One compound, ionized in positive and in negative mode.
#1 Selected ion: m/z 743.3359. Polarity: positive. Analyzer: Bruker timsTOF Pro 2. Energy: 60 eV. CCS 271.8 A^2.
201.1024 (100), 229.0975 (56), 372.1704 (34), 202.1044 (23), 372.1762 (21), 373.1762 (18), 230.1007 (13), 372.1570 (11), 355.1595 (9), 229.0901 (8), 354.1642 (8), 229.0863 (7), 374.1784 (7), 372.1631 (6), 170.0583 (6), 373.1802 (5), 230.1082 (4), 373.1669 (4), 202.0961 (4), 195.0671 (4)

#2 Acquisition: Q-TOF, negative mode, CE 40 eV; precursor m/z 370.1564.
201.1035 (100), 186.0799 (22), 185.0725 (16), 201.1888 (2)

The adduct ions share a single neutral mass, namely 371.1643 from 743.3359 as [2M+H]+, 371.1637 from 370.1564 as [M-H]-.
FORMULA: C23H21N3O2
FRAGMENTS: from the [2M+H]+ precursor, 372.1704 C23H22N3O2+; 229.0975 C13H13N2O2+; 202.0961 C11H12N3O+; 201.1024 C12H13N2O+; 170.0583 C11H8NO+
SMILES: CC(C)c1ccc2nc(CC(=O)Nc3cccc4ccccc34)[nH]c(=O)c2c1
NAME: N-(naphthalen-1-yl)-2-[4-oxo-6-(propan-2-yl)-3,4-dihydroquinazolin-2-yl]acetamide
